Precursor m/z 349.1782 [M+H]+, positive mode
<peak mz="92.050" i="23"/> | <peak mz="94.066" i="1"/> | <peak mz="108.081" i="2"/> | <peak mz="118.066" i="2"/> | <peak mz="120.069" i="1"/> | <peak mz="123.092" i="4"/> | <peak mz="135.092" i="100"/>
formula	C19H20N6O
rdbe	13
groups	amide; benzene ring; pyridine
smiles	CN(C)c1ncccc1CNc1ccc(C(=O)Nc2ccccc2)nn1
name	6-({[2-(dimethylamino)pyridin-3-yl]methyl}amino)-N-phenylpyridazine-3-carboxamide
instrument	Bruker timsTOF Pro 2
collision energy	40 eV
